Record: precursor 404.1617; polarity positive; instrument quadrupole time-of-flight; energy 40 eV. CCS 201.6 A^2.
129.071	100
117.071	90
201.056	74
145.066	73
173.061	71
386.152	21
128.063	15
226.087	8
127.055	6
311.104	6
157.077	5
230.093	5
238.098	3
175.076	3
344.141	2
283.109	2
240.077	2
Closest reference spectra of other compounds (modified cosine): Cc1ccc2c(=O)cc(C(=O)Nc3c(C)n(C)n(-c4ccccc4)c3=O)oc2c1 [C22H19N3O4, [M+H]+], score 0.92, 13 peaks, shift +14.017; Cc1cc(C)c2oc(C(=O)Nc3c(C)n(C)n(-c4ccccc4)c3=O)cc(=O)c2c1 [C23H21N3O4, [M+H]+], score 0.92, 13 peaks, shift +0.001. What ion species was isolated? [M+H]+. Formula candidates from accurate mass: C10H20F3N9O5 (+1.2 ppm), C23H21N3O4 (+3.0 ppm), C16H31Cl2NO6 (+3.9 ppm), C18H19F2N7O2 (-6.0 ppm), C11H24F6N5O2P (-6.8 ppm); 126 CHNOPSFCl formulas within 10 ppm. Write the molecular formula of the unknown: C23H21N3O4. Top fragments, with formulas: 201.056 C12H9O3+, 173.061 C11H9O2+, 145.066 C10H9O+, 129.071 C10H9+, 117.071 C9H9+. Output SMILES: Cc1ccc2c(=O)cc(C(=O)Nc3c(C)n(C)n(-c4ccccc4)c3=O)oc2c1C. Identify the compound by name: N-(1,5-dimethyl-3-oxo-2-phenyl-2,3-dihydro-1H-pyrazol-4-yl)-7,8-dimethyl-4-oxo-4H-chromene-2-carboxamide.
